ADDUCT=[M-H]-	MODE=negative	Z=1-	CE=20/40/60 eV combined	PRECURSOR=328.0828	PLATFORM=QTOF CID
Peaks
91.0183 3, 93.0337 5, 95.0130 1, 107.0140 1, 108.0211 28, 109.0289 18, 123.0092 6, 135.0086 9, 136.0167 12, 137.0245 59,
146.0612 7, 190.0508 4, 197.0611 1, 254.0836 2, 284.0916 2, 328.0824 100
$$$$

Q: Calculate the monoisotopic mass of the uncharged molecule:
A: 329.0899
Q: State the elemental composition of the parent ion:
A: C17H14NO6-
Q: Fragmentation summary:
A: 137.0245 C7H5O3-; 136.0167 C7H4O3-; 135.0086 C7H3O3-; 109.0289 C6H5O2-; 108.0211 C6H4O2-
Q: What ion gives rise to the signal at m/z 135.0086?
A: C7H3O3-
Q: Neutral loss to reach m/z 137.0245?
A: C10H9NO3
Q: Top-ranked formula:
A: C17H15NO6
Q: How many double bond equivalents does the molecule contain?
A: 11
Q: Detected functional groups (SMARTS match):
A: carboxylic acid, amide, benzene ring
Q: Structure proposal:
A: O=C(O)c1ccc(C(=O)NCCOc2ccc3c(c2)OCO3)cc1
Q: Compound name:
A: 4-{[2-(1,3-dioxaindan-5-yloxy)ethyl]carbamoyl}benzoic acid
